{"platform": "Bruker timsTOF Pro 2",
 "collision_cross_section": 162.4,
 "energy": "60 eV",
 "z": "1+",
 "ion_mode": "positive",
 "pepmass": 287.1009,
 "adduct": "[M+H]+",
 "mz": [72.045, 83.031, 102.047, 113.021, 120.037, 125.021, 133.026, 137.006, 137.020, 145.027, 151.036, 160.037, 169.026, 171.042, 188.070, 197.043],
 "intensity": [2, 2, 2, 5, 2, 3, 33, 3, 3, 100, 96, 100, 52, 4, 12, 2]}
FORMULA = C13H13F3N2O2
SMILES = CCN1C(=O)CC(C(N)=O)C1c1cc(F)c(F)c(F)c1
NAME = 1-ethyl-5-oxo-2-(3,4,5-trifluorophenyl)pyrrolidine-3-carboxamide
